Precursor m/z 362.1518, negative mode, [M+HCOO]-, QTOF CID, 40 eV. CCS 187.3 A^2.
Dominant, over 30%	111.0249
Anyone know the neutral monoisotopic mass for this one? 317.1540. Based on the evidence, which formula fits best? C17H20FN3O2. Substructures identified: urea; benzene ring; pyridine; aryl fluoride. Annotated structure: CC(COc1ccc(F)cc1)NC(=O)N(C)Cc1cccnc1.
